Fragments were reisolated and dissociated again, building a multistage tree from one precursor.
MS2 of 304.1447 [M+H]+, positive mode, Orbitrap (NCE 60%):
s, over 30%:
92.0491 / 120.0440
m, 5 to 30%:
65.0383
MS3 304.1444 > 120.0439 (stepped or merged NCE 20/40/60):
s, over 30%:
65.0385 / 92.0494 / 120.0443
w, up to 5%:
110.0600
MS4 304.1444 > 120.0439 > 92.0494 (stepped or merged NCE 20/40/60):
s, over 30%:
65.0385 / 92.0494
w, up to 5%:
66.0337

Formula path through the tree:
C19H18N3O+ -(C12H12N2)-> C7H6NO+ -(CO)-> C6H6N+
formula: C19H17N3O
smiles: Nc1ccccc1C(=O)Nc1ccc(Nc2ccccc2)cc1
